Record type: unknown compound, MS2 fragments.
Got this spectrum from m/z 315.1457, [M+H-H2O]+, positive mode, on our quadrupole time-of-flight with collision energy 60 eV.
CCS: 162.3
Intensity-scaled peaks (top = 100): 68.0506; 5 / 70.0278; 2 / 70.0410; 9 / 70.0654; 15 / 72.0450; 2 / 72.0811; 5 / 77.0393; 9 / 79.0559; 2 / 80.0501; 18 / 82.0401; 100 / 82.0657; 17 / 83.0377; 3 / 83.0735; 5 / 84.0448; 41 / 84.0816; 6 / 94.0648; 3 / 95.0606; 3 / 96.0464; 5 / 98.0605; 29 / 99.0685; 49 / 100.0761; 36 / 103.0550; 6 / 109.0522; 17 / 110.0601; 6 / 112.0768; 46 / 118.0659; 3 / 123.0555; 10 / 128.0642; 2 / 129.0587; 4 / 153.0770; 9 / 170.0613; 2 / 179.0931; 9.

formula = C16H20N4O4
groups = amide; alcohol; benzene ring; morpholine
smiles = O=C(COc1ccc(CO)cc1)N1CCOC(Cn2ccnn2)C1
name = 2-[4-(hydroxymethyl)phenoxy]-1-{2-[(1H-1,2,3-triazol-1-yl)methyl]morpholin-4-yl}ethan-1-one
